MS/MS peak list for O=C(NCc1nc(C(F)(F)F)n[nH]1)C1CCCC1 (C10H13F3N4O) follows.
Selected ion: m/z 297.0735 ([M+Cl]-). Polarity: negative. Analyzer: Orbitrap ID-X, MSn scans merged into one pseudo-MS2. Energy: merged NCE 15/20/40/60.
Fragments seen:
+++ (above 30% of base peak): 261.097 [C10H12F3N4O-] | ++ (5-30%): 41.014 / 41.998 [CNO-] / 112.077 [C6H10NO-] / 136.013 [C3HF3N3-] / 149.021 / 165.039 [C4H4F3N4-] / 166.023 | + (below 5%): 108.007 / 120.007
